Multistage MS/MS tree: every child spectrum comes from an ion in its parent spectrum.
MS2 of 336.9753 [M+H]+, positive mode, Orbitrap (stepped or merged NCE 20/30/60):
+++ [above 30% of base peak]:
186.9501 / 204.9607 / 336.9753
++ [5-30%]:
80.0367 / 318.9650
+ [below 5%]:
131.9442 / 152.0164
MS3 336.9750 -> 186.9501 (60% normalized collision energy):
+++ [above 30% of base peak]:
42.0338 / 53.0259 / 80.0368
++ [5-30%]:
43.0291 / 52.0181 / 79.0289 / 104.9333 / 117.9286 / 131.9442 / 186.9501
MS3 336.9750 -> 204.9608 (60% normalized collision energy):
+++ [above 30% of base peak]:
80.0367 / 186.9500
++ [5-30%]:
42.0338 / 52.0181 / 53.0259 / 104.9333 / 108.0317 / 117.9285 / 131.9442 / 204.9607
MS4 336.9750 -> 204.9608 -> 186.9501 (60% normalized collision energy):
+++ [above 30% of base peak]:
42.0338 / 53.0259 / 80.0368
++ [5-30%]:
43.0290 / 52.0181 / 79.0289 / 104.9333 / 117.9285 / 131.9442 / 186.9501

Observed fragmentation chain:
C12H10BrN4OS+ -(C7H6N2S)-> C5H4BrN2O+
1. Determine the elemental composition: C12H9BrN4OS
2. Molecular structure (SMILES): Cn1cc(Br)c(C(=O)Nc2nc3ccccc3s2)n1
